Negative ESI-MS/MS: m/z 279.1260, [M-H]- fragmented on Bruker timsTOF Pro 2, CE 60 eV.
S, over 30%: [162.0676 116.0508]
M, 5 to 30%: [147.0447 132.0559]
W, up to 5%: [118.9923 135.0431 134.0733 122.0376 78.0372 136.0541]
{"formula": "C16H16N4O", "fragments": "162.0676 C8H8N3O-; 147.0447 C7H5N3O-; 132.0559 C7H6N3-; 116.0508 C8H6N-", "groups": "amide, nitrile, benzene ring, pyrazole", "smiles": "c1(C(=O)Nc2[nH]nc(C3CC3)c2C)ccc(C)c(C#N)c1"}
